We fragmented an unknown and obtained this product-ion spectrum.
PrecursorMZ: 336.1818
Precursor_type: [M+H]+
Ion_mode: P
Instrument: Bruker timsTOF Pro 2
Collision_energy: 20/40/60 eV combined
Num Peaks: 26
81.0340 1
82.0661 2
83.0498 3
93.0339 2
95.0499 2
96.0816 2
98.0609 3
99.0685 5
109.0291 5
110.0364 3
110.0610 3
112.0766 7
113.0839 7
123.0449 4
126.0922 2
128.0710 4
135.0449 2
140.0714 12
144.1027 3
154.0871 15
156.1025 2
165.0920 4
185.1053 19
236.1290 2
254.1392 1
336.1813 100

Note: [M+H]+ assumed; M = 336.1818 - 1.0073 = 335.1745 Da.
Against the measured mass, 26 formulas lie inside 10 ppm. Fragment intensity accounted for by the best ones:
C11H25N7O3S +1.7 ppm, 98%
C16H22FN5O2 -3.7 ppm, 99%
C18H25NO5 +3.7 ppm, 100%
C12H26N5O4P +6.8 ppm, 98%
C11H22FN7O4 +8.3 ppm, 98%
Assigned: C18H25NO5; ppm error +3.7; rings + double bonds 7.
Which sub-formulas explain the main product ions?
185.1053 C9H15NO3+, loss of C9H11O2
165.0920 C10H13O2+, loss of C8H13NO3
154.0871 C8H12NO2+, loss of C10H14O3
140.0714 C7H10NO2+, loss of C11H16O3
123.0449 C7H7O2+, loss of C11H19NO3
113.0839 C6H11NO+, loss of C12H15O4
112.0766 C6H10NO+, loss of C12H16O4
109.0291 C6H5O2+, loss of C12H21NO3
99.0685 C5H9NO+, loss of C13H17O4
Structural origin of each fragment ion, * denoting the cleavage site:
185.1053 *CC(=O)N1CCOCC12CCOC2
165.0920 *COc1ccc(OCCC)cc1
140.0714 *N1CCOCC12CCOC2
109.0291 *Oc1ccc(O*)cc1
Spectrum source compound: CCCOc1ccc(OCC(=O)N2CCOCC23CCOC3)cc1, C18H25NO5.
